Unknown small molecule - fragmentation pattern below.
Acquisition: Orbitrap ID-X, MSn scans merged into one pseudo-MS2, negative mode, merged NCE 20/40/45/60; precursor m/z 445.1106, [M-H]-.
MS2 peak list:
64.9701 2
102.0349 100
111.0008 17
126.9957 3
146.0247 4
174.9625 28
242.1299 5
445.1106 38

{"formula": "C21H23ClN4O3S", "groups": "tertiary amine, sulfonamide, benzene ring, pyrrolidine, aryl chloride", "smiles": "O=c1c2ccccc2c(CNS(=O)(=O)c2cccc(Cl)c2)nn1CCN1CCCC1"}
